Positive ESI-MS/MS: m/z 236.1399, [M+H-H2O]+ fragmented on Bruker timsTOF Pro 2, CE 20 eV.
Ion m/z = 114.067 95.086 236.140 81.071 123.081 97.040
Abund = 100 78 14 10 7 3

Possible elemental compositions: C12H19N3O3 (+2.2 ppm), C10H24NO4P (-4.4 ppm), C11H24ClNO3 (-5.1 ppm); 9 CHNOPSFCl formulas within 10 ppm
Neutral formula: C12H19N3O3
Product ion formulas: 114.067 C4H8N3O+, 95.086 C7H11+, 81.071 C6H9+
Degree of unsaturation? 5
Structure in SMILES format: CC(NC(=O)CC1(O)CCCCC1)c1ncon1
